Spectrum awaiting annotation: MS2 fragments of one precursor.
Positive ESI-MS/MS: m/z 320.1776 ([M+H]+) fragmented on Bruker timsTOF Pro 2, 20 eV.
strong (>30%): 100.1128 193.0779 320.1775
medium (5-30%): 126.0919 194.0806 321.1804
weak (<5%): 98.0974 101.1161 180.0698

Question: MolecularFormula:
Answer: C17H22FN3O2
Question: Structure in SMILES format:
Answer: O=C1CCc2cc(NCC(=O)N3CCCCCC3)c(F)cc2N1
